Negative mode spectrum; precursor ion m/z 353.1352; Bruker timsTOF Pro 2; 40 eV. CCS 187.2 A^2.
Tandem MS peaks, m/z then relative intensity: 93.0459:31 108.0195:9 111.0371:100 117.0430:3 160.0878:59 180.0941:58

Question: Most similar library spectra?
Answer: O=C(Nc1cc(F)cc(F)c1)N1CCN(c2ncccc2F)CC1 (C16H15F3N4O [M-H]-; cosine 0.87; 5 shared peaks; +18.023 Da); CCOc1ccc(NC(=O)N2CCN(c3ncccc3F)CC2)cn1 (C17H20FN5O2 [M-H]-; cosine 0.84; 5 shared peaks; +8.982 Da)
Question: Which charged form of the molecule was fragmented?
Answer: [M-H]-
Question: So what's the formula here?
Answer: C15H17F3N6O
Question: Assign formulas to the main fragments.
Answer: 180.0941 C9H11FN3-, 160.0878 C9H10N3-, 108.0195 C4H2N3O-, 93.0459 C5H5N2-
Question: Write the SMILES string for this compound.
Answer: C1CN(C(=O)Nc2cnn(CC(F)F)c2)CCN1c1ncccc1F
